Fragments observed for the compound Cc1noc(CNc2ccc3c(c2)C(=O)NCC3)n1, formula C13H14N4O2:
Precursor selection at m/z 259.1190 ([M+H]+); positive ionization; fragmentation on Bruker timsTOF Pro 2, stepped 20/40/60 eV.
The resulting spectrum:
strong (>30%): 175.087 [C10H11N2O+]
medium (5-30%): 77.039 [C6H5+] 91.055 [C7H7+] 104.062 [C8H8+] 117.058 [C8H7N+] 118.066 [C8H8N+] 130.066 [C9H8N+] 132.080 [C9H10N+] 146.061 [C9H8NO+]
weak (<5%): 103.055 [C8H7+] 104.050 [C7H6N+] 157.077 [C10H9N2+]
